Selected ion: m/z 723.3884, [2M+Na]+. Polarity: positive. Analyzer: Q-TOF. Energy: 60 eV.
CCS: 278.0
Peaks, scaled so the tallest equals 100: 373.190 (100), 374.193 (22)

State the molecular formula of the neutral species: C22H26N2O2.
